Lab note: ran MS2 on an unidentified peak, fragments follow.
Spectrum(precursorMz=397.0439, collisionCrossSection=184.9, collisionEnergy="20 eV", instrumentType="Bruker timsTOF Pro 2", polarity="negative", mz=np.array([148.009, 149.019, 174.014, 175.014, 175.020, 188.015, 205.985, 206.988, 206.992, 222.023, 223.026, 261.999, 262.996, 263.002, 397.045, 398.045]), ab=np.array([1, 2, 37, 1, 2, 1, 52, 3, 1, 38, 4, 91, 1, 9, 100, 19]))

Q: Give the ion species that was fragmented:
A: [M-H]-
Q: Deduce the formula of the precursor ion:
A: C18H13N4O3S2-
Q: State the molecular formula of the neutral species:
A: C18H14N4O3S2
Q: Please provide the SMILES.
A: O=C(CSc1nnc2sc3ccccc3n12)NCc1ccc2c(c1)OCO2
